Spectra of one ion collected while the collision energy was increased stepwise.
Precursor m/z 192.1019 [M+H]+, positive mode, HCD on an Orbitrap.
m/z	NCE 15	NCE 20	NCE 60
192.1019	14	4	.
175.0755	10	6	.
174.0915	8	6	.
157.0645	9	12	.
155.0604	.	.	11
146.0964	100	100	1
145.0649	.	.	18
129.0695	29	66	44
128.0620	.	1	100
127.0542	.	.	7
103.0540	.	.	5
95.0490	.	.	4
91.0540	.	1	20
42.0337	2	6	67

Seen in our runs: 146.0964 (C10H12N+) tops the low-energy scan, 128.0620 (C10H8+) tops the high-energy scan.
Exercise: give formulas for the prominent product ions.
175.0755 C11H11O2+; 157.0645 C11H9O+; 146.0964 C10H12N+; 145.0649 C10H9O+; 129.0695 C10H9+; 128.0620 C10H8+; 91.0540 C7H7+; 42.0337 C2H4N+
Composition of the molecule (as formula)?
C11H13NO2
Suggested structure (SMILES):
NC1(C(=O)O)CC(c2ccccc2)C1
